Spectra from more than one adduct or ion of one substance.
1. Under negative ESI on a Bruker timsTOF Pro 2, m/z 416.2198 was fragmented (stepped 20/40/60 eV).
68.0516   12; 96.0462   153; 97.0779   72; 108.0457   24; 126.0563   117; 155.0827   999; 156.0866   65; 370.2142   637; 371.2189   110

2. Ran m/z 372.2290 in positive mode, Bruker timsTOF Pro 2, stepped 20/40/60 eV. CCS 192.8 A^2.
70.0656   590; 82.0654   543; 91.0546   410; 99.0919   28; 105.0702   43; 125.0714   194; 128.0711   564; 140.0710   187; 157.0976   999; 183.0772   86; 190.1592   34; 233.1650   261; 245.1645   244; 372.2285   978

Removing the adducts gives 371.2216 from 416.2198 as [M+HCOO]-; 371.2217 from 372.2290 as [M+H]+.
Formula: C21H29N3O3
Fragments: from the [M+HCOO]- precursor, 370.2142 C21H28N3O3-, 155.0827 C7H11N2O2-, 126.0563 C6H8NO2-, 97.0779 C5H9N2-, 96.0462 C5H6NO-
Smiles: O=C1COC2(CCN(C(=O)NCC3(Cc4ccccc4)CCCC3)CC2)N1
